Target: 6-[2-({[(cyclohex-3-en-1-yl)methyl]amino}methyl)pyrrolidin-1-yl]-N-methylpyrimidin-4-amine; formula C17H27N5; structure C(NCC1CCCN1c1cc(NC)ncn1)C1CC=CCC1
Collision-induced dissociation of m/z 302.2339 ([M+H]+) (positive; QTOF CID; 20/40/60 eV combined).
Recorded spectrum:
m/z 191.130 (1.00) C10H15N4+
m/z 302.234 (0.32) C17H28N5+
m/z 81.045 (0.10) C4H5N2+
m/z 163.098 (0.09) C8H11N4+
m/z 137.083 (0.05) C6H9N4+
m/z 149.083 (0.04) C7H9N4+
Collision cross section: 178.3
